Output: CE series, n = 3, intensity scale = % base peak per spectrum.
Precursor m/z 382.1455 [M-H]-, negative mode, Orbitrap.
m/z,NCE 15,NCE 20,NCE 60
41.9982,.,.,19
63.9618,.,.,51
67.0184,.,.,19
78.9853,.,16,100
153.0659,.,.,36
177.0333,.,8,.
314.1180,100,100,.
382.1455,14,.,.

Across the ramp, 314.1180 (C13H20N3O4S-) is the base peak at the low end and 78.9853 (CH3O2S-) at the high end.
formula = C17H25N3O5S
smiles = O=C(NCCN1CCS(=O)(=O)CC1)C1CCCCN1C(=O)c1ccco1
